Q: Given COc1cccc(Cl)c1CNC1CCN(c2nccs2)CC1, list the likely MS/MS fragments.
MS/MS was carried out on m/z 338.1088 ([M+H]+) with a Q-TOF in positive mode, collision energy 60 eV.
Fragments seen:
# m/z;Relative intensity %;ion
155.0266;4;
125.0161;100;C5H5N2S+
113.0176;17;C4H5N2S+
99.0003;12;C5H4Cl+
91.0548;10;C7H7+
89.0390;29;C7H5+
86.0065;4;C3H4NS+
CCS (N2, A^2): 170.9
